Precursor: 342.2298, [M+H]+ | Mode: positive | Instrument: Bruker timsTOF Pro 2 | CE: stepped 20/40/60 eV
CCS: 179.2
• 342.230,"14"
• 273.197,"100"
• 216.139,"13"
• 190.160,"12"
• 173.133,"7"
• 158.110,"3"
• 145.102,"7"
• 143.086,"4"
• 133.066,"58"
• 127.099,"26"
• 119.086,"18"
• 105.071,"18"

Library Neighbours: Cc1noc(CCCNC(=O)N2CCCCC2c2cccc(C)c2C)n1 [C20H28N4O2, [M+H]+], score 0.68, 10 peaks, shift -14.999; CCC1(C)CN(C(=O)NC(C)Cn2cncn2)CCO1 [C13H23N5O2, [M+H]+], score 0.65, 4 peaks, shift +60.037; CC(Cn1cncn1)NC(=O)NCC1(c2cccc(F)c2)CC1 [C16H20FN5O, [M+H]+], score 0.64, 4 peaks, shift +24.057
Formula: C19H27N5O
Fragments: 273.197 C17H25N2O+, 216.139 C14H18NO+, 190.160 C13H20N+, 173.133 C13H17+, 145.102 C11H13+, 127.099 C5H11N4+, 119.086 C9H11+, 105.071 C8H9+
Smiles: Cc1cccc(C2CCCCN2C(=O)NC(C)Cn2cncn2)c1C
